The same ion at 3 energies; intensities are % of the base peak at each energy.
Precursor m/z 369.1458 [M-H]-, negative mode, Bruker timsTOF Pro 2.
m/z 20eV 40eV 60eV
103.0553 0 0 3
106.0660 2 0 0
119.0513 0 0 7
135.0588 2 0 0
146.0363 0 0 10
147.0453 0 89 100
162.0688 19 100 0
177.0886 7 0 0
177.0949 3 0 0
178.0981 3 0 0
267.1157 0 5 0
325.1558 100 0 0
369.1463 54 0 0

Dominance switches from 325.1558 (C19H21N2O3-) to 147.0453 (C9H7O2-) across the collision energy range.
{"fragments": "325.1558 C19H21N2O3-, 162.0688 C10H10O2-, 147.0453 C9H7O2-", "formula": "C20H22N2O5", "smiles": "COc1cc2c(cc1OC)C(CC(=O)O)N(C(=O)c1cccc(C)n1)CC2", "name": "2-[6,7-dimethoxy-2-(6-methylpyridine-2-carbonyl)-1,2,3,4-tetrahydroisoquinolin-1-yl]acetic acid"}
